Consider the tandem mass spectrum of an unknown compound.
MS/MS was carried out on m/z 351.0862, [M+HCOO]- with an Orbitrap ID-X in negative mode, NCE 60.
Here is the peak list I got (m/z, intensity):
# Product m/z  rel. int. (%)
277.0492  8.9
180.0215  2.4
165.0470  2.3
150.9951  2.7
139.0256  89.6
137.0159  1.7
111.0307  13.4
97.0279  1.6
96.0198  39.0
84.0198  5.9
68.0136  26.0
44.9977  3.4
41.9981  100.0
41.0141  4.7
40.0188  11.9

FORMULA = C14H15ClN4O2
SMILES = C(=O)(NCc1n[nH]c(=O)[nH]1)C1(c2cccc(Cl)c2)CCC1
